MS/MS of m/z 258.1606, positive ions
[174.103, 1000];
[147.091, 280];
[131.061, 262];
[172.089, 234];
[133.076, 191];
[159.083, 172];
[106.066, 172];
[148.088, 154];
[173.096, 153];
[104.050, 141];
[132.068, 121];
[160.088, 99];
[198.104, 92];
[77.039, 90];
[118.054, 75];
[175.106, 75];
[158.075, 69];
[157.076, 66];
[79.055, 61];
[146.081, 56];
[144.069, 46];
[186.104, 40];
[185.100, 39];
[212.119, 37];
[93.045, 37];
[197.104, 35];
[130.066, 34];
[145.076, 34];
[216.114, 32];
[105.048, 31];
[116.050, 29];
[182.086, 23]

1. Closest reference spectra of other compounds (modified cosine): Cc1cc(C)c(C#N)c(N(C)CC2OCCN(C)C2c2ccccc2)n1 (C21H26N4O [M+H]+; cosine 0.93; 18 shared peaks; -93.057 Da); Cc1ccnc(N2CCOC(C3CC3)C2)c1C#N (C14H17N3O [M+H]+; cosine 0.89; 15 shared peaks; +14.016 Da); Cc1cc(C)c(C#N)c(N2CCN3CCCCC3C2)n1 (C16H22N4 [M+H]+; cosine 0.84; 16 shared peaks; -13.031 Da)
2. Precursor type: [M+H]+
3. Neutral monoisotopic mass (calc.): 257.1528
4. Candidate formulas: C7H21ClFN7 (+0.9 ppm), C15H19N3O (+2.0 ppm), C13H24NO2P (-4.4 ppm), C9H21F2N3O3 (-6.9 ppm); 8 CHNOPSFCl formulas within 10 ppm
5. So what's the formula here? C15H19N3O
6. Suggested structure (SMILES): Cc1cc(C)c(C#N)c(N2CCOC(C3CC3)C2)n1
7. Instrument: Bruker timsTOF Pro 2
8. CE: 40 eV
9. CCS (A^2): 162.3
